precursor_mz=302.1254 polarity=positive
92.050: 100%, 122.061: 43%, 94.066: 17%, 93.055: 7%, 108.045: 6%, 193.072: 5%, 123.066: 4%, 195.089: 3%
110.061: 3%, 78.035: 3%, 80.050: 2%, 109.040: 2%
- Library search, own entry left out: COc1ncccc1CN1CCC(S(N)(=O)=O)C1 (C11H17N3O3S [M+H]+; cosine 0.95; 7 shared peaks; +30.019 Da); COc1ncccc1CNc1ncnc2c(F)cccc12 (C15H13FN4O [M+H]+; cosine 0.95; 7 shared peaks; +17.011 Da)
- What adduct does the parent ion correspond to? [M+H]+
- Possible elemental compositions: C14H15N5O3 (+2.1 ppm), C9H16ClN9O (+4.9 ppm), C11H21F2NO4S (+7.3 ppm), C14H18ClF2N3 (+7.9 ppm), C11H19N5O3S (-9.1 ppm); 33 CHNOPSFCl formulas within 10 ppm
- What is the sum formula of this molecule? C14H15N5O3
- Molecular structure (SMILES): COc1ncccc1Cn1cnc2c1c(=O)n(C)c(=O)n2C
- Which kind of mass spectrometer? Bruker timsTOF Pro 2
- Collision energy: 40 eV
- CCS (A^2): 167.9
